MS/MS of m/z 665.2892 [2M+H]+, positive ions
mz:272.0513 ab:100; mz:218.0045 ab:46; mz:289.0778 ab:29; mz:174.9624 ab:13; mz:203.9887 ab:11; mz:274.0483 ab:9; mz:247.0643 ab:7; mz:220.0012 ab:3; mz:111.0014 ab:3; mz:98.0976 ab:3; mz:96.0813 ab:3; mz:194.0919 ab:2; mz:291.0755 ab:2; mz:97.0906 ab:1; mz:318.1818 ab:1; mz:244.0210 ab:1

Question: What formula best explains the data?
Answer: C17H21ClN4O
Question: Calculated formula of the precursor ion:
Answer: C34H43Cl2N8O2+
Question: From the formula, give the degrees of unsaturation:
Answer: 9
Question: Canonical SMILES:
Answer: C(=O)(c1cnn(-c2cccc(Cl)c2)c1C(C)C)N1CCC(N)C1
Question: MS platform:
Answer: Bruker timsTOF Pro 2
Question: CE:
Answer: 60 eV
Question: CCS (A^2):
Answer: 256.8
